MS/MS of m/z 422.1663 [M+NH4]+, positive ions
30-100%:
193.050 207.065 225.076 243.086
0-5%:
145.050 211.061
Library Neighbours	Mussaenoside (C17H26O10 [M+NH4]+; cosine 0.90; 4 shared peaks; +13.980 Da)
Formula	C17H24O11
Fragments	225.076 C11H13O5+, 207.065 C11H11O4+, 193.050 C10H9O4+
Rdbe	6
Name	Hastatoside
Smiles	COC(=O)C1=COC(OC2OC(CO)C(O)C(O)C2O)C2C(C)CC(=O)C12O
Main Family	Verbenaceae
Instrument	Orbitrap ID-X
Collision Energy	NCE 20%
